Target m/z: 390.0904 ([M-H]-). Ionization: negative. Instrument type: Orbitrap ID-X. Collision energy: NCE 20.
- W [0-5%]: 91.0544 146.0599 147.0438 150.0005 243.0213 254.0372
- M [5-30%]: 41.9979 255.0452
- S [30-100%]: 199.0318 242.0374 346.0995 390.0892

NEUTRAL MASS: 391.0991
CANDIDATE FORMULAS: C14H22N3O6PS (+2.5 ppm), C19H16F3N3OS (+2.7 ppm), C21H17N3O3S (-3.5 ppm); 81 CHNOPSFCl formulas within 5 ppm
FORMULA: C21H17N3O3S
FRAGMENTS: 346.0995 C20H16N3OS-, 146.0599 C9H8NO-, 41.9979 CNO-
DIAGNOSTIC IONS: 41.9979 = cyanate
CLASS: Organic acids and derivatives > Carboxylic acids and derivatives > Amino acids, peptides, and analogues
SMILES: O=C(NC(Cc1ccccc1)C(=O)O)c1ccc2nc(-n3cccc3)sc2c1
